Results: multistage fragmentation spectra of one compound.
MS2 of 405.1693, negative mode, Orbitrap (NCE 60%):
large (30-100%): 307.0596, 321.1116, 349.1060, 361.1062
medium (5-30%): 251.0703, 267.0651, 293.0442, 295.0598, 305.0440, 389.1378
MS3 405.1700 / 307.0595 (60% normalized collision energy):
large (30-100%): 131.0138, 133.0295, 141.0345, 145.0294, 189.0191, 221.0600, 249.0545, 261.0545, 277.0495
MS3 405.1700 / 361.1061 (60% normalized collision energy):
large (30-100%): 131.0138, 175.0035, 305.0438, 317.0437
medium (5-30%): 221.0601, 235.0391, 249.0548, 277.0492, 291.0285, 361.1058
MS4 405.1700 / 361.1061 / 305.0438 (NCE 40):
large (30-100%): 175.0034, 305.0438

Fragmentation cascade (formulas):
C25H25O5-, minus C3H8 gives C22H17O5-, minus C4H8 gives C18H9O5-
Q: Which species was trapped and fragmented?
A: [M-H]-
Q: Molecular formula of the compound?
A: C25H26O5
Q: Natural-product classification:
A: Shikimates and Phenylpropanoids; Isoflavonoids
Q: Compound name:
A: isolupalbigenin
Q: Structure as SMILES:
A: CC(C)=CCc1c(O)cc(O)c2c(=O)c(-c3ccc(O)c(CC=C(C)C)c3)coc12
